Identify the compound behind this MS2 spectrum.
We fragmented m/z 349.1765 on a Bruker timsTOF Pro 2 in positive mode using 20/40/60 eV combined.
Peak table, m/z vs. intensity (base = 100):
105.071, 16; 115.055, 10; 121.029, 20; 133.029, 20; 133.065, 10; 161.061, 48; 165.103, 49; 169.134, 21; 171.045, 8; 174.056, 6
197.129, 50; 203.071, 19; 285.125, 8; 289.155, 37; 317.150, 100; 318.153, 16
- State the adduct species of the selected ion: [M+H]+
- Top-ranked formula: C18H24N2O5
- Which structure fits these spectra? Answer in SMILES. O(C)C(OC)C(=O)N1CCN(C(=O)c2ccccc2OCC=C)CC1
